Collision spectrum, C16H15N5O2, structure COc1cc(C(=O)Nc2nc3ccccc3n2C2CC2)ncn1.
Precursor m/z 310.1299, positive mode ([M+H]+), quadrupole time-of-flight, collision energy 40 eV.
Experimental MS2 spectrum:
70.0291: 7 / 111.0558: 24 "C5H7N2O+" / 159.0435: 21 / 160.0511: 34 "C8H6N3O+" / 172.0512: 21 "C9H6N3O+" / 172.0874: 3 "C10H10N3+" / 200.0824: 100 "C11H10N3O+"
Ion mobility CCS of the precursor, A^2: 169.5
